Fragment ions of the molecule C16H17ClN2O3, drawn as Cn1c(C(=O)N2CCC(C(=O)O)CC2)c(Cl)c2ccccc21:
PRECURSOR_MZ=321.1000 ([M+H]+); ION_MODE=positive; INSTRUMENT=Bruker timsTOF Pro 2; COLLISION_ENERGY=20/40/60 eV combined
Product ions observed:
over 30%: m/z 123.0002 192.0220 [C10H7ClNO+]
5 to 30%: m/z 164.0271 [C9H7ClN+] 321.1012 [C16H18ClN2O3+]
up to 5%: m/z 156.0663 [C7H10NO3+]
CCS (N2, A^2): 172.2
